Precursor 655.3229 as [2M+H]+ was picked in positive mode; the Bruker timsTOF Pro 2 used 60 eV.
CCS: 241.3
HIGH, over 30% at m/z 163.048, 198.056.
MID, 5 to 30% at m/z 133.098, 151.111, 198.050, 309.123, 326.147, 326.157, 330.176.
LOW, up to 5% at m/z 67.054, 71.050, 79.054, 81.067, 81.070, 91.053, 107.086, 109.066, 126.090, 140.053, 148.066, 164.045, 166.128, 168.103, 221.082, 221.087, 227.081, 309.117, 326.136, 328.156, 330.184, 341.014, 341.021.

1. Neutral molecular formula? C18H21N3O3
2. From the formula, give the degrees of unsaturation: 10
3. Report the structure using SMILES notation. C1N(C(=O)c2cnc3cc(OC)ccn23)C2COCC2C12CCC2
